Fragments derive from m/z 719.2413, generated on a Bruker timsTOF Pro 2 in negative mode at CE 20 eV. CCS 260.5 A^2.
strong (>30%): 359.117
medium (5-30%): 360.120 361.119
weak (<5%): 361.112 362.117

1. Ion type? [2M-H]-
2. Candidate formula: C19H21ClN2O3
